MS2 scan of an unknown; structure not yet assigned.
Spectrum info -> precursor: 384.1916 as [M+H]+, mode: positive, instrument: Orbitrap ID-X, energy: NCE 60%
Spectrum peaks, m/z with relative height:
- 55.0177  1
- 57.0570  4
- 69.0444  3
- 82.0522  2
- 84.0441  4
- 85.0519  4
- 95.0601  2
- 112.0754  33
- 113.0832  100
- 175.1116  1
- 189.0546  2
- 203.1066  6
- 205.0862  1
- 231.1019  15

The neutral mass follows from [M+H]+ as 384.1916 - 1.0073 = 383.1843 Da.
Of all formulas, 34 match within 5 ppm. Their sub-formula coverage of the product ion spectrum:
C21H25N3O4 -0.5 ppm, 100%
C16H26ClN7O2 +1.8 ppm, 100%
C15H26N7O3P +2.2 ppm, 100%
C14H25N9O2S -2.3 ppm, 100%
C18H26FN3O5 -3.5 ppm, 100%
Tie-break: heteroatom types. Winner C21H25N3O4 (-0.5 ppm, RDBE 11); runner-up C16H26ClN7O2 needs more element kinds.
Identify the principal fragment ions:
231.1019 C14H15O3+, loss of C7H11N3O
203.1066 C13H15O2+, loss of C8H11N3O2
113.0832 C6H11NO+, loss of C15H15N2O3
112.0754 C6H10NO+, loss of C15H16N2O3
85.0519 C4H7NO+, loss of C17H19N2O3
84.0441 C4H6NO+, loss of C17H20N2O3
57.0570 C3H7N+, loss of C18H19N2O4
Fragment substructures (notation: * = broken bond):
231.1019 *C(C)Oc1ccc2c(CCC)cc(=O)oc2c1
113.0832 *CCCNC(=O)C(*)C
112.0754 *CCCNC(=O)C(*)C
57.0570 *CCCN*
Confirmed: CCCc1cc(=O)oc2cc(OC(C)C(=O)NCCCn3ccnc3)ccc12 (C21H25N3O4).
Because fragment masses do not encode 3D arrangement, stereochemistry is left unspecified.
